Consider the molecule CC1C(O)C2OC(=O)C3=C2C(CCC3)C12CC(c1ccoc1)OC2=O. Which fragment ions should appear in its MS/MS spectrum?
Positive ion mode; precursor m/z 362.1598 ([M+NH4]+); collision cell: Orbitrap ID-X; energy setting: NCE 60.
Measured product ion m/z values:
(253.1223,0.373) (C17H17O2+)
(225.1276,0.271) (C16H17O+)
(207.1169,0.365) (C16H15+)
(169.1013,0.252) (C13H13+)
(167.0855,0.287) (C13H11+)
(163.0753,0.253) (C10H11O2+)
(155.0854,0.292) (C12H11+)
(131.0854,0.284) (C10H11+)
(105.0696,0.243) (C8H9+)
(95.0489,0.718) (C6H7O+)
(81.0332,1.000) (C5H5O+)
(67.0540,0.442) (C5H7+)
